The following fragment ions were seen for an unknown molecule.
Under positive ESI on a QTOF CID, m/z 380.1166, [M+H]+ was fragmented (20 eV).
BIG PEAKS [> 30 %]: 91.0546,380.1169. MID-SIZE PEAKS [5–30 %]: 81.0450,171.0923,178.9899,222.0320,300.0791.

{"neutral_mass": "379.1088", "precursor_ion": "C21H19ClN3O2+", "diagnostic_ions": "91.0546 = benzyl/tropylium", "formula": "C21H18ClN3O2", "rdbe": "14", "groups": "amide; benzene ring; furan; pyrazole; aryl chloride", "smiles": "CN(Cc1cnn(Cc2ccccc2)c1)C(=O)c1cc2cc(Cl)ccc2o1", "name": "N-[(1-benzyl-1H-pyrazol-4-yl)methyl]-5-chloro-N-methyl-1-benzofuran-2-carboxamide"}
